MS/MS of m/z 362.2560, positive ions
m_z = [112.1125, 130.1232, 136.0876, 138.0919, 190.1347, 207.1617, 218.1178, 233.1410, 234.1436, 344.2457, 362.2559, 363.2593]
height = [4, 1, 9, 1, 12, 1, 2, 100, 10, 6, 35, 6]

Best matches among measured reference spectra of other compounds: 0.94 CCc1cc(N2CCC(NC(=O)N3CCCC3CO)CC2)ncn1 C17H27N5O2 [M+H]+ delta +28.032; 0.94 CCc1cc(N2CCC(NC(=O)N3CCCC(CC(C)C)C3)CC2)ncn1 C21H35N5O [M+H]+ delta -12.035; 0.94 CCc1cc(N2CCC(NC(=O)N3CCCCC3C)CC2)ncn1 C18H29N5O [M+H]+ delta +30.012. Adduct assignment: [M+H]+. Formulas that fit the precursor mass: C16H32FN5O3 (-0.5 ppm), C17H36N3O3P (-2.0 ppm), C19H31N5O2 (+2.6 ppm), C17H30F3N5 (+9.4 ppm); 13 CHNOPSFCl formulas within 10 ppm. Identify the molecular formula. C19H31N5O2. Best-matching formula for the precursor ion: C19H32N5O2+. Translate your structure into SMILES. CCc1cc(N2CCC(NC(=O)N3CCCC3C(C)(C)O)CC2)ncn1. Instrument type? Bruker timsTOF Pro 2. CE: 20/40/60 eV combined. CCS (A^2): 189.7.
